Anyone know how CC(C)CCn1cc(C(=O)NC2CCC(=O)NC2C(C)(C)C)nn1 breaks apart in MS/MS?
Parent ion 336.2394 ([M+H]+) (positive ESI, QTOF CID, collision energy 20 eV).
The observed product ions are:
# abundant (above 30% of base peak)
336.2400
# less abundant (5-30%)
318.2289 / 308.2335 / 183.1245 / 154.1232 / 138.0917 / 155.1185
CCS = 194.6
